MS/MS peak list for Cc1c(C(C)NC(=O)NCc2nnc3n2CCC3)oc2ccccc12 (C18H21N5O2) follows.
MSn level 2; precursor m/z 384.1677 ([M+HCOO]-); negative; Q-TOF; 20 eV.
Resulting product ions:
masses = [174.0921,338.1625,339.1709]
heights = [633,1000,53]
